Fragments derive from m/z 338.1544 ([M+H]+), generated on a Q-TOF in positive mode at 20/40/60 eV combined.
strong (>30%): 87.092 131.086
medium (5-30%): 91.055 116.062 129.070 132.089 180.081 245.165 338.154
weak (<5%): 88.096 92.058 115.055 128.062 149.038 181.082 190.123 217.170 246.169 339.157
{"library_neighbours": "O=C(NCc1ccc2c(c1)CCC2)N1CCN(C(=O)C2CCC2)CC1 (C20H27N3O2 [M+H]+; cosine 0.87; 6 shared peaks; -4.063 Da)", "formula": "C16H23N3O3S", "precursor_ion": "C16H24N3O3S+", "diagnostic_ions": "91.055 = benzyl/tropylium", "smiles": "CNS(=O)(=O)N1CCN(C(=O)Cc2ccc3c(c2)CCC3)CC1", "name": "4-[2-(2,3-dihydro-1H-inden-5-yl)acetyl]-N-methylpiperazine-1-sulfonamide"}
